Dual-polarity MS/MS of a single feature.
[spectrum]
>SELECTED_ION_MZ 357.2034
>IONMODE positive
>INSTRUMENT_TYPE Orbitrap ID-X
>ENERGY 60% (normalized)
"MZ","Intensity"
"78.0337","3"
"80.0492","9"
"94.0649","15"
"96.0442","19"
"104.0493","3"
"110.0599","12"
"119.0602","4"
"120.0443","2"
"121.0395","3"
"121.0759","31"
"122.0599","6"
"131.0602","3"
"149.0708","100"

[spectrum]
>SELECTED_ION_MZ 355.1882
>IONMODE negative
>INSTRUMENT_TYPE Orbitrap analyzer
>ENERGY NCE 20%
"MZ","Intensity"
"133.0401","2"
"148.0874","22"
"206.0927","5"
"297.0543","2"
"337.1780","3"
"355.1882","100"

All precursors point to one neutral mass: 356.1961 from 357.2034 as [M+H]+; 356.1955 from 355.1882 as [M-H]-.
What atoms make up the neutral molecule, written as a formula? C18H24N6O2. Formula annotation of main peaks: from the [M-H]- precursor, 206.0927 C10H12N3O2-; 148.0874 C8H10N3-. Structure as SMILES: CN(C)c1ncccc1C(=O)NCC1CCC(c2nc(C3CC3)n[nH]2)O1.
